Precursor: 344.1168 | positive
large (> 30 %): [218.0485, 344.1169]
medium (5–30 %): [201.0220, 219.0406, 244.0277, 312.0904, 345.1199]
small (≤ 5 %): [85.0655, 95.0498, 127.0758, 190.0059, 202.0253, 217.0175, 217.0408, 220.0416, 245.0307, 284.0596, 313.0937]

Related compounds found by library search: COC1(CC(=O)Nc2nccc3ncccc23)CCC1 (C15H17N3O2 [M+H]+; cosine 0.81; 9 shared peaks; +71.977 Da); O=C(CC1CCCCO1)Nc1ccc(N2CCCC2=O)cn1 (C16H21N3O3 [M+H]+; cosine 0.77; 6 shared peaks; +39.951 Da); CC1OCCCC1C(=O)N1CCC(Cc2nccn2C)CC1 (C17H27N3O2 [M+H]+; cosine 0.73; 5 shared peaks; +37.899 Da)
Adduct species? [M+H]+
Monoisotopic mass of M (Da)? 343.1088
Formulas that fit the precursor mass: C18H18ClN3O2 (+2.2 ppm), C17H18N3O3P (+2.8 ppm), C16H22FNO2S2 (+5.6 ppm), C21H14FN3O (-7.5 ppm), C11H14F5N5O2 (+8.0 ppm); 68 CHNOPSFCl formulas within 10 ppm
Which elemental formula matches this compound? C18H18ClN3O2
Product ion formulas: 312.0904 C17H15ClN3O+; 244.0277 C12H7ClN3O+; 218.0485 C11H9ClN3+; 85.0655 C5H9O+
Which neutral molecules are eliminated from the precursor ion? CH4O (methanol) to 312.0904
Write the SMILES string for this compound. COCC1(Cc2nc(Cc3ccc(Cl)c4cccnc34)no2)CC1
Compound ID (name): 5-chloro-8-[(5-{[1-(methoxymethyl)cyclopropyl]methyl}-1,2,4-oxadiazol-3-yl)methyl]quinoline
Instrument: Bruker timsTOF Pro 2
Which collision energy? 20 eV
Collision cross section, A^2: 173.8
